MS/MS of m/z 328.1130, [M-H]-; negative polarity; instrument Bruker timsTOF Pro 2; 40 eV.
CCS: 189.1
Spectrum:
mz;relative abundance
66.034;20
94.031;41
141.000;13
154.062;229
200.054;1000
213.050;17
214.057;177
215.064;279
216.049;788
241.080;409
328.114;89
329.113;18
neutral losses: C3H5NO2 (a serine residue) to 241.080
formula: C17H19N3O2S
rdbe: 10
groups: amide; secondary amine; benzene ring; morpholine; thiazole
smiles: O=C(Nc1nc(-c2ccc3c(c2)CCC3)cs1)C1COCCN1
